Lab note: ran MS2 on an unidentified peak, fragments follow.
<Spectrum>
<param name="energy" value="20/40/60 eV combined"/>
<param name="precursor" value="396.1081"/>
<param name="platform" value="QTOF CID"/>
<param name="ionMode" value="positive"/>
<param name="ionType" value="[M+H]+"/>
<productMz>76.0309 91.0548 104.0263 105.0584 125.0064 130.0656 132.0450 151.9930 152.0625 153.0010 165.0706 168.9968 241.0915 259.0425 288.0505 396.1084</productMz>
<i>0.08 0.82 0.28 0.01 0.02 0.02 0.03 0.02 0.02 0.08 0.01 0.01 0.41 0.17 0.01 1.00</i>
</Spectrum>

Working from [M+H]+: M = 396.1081 - 1.0073 = 395.1008 Da.
Filtering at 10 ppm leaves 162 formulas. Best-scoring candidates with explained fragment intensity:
C14H17N7O5S -0.9 ppm, 100%
C19H19F2NO4S +1.4 ppm, 100%
C11H15F2N7O7 +1.8 ppm, 100%
Candidates C19H19F2NO4S and C14H17N7O5S explain the spectrum equally; C19H19F2NO4S is correct (+1.4 ppm, RDBE 10).
Fragments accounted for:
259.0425 C14H11O3S+, loss of C5H9F2NO
153.0010 C7H5O2S+, loss of C12H15F2NO2
132.0450 C5H7FNO2+, loss of C14H13FO2S
91.0548 C4H8FO+, loss of C15H12FNO3S
76.0309 C6H4+, loss of C13H16F2NO4S
Likely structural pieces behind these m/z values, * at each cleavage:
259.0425 *C(=O)c1cccc(S(=O)(=O)Cc2ccccc2)c1
153.0010 *S(=O)(=O)Cc1ccccc1
76.0309 *c1ccccc1
Output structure O=C(c1cccc(S(=O)(=O)Cc2ccccc2)c1)N1CC(OCC(F)F)C1, formula C19H19F2NO4S.
